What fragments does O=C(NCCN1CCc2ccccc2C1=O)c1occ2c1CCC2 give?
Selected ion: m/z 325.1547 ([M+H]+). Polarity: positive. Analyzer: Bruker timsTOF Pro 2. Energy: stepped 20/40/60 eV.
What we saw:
m/z, rel. int.
77.039, 5
103.055, 6
105.070, 4
128.052, 8
129.070, 4
130.066, 12
131.049, 8
135.044, 19
146.060, 7
173.107, 5
174.092, 100
178.087, 11
217.098, 37
325.155, 16
Ion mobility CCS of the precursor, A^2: 179.8
